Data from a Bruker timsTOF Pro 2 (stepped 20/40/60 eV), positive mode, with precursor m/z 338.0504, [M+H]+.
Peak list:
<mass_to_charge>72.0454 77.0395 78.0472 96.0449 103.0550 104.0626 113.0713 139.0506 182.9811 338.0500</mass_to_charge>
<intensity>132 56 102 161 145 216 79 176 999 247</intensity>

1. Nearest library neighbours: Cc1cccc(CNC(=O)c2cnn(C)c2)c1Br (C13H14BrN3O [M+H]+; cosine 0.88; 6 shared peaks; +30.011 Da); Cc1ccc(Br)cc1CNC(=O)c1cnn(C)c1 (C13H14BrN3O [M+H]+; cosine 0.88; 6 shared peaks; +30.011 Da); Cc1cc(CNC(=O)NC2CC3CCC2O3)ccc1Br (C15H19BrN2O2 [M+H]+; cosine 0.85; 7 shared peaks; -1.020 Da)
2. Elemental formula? C14H16BrN3O2
3. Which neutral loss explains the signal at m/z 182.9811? C6H9N3O2
4. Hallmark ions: 77.0395 = phenyl
5. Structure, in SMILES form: Cc1cc(CNC(=O)NCc2cccc(C)c2Br)on1
